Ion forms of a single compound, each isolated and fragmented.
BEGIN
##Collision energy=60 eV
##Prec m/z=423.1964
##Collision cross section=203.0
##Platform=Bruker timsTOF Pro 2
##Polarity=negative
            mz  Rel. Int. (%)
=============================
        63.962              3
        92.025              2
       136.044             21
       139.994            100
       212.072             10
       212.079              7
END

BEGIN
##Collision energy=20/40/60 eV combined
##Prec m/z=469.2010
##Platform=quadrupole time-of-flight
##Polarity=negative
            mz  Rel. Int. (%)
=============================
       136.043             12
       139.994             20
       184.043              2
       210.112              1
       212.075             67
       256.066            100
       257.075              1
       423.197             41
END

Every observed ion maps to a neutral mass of 424.2037 from 423.1964 as [M-H]-, 424.2028 from 469.2010 as [M+HCOO]-.
{"formula": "C21H32N2O5S", "fragments": "from the [M-H]- precursor, 212.072 C13H10NO2-; 139.994 C6H4O2S-; 136.044 C4H10NO2S-", "smiles": "CCN(CC)S(=O)(=O)c1ccc(C(=O)OCC(=O)NC2CCCC(C)C2C)cc1"}
